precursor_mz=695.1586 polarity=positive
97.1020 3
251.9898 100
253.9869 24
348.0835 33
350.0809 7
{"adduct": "[2M+H]+", "formula": "C15H19ClFNO3S", "fragments": "348.0835 C15H20ClFNO3S+; 97.1020 C7H13+", "rdbe": "6", "smiles": "C1CCCCCC1NC(=O)CS(=O)(=O)c1ccc(F)c(Cl)c1", "instrument": "Bruker timsTOF Pro 2", "collision_energy": "40 eV", "ccs": "255.5"}
